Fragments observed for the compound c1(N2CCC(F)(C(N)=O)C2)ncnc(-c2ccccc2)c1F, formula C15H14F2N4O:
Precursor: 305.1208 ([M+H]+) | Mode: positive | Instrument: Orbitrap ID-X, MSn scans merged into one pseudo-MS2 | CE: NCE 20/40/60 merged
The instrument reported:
155.0603 | 3
173.0510 | 5
174.0588 | 6
175.0666 | 2
190.0774 | 4
202.0774 | 16
210.0588 | 3
211.0667 | 2
213.0823 | 10
220.0870 | 3
240.0932 | 36
258.1036 | 4
268.0881 | 16
285.1147 | 34
305.1209 | 100
